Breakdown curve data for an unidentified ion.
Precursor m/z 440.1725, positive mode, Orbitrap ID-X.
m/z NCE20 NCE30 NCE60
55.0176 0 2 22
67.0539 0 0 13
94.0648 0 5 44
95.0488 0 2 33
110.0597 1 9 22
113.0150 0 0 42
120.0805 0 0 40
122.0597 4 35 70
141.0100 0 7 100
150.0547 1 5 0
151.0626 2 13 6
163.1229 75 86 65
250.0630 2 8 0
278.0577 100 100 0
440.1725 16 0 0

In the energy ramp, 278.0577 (C14H13ClNO3+) starts as the base peak and 141.0100 (C7H6ClO+) ends as it.
Which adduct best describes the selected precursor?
[M+H]+
Formula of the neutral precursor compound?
C24H26ClN3O3
Which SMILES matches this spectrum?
O=C(COc1ccc(Cl)cc1)NCC(c1ccco1)N1CCN(c2ccccc2)CC1
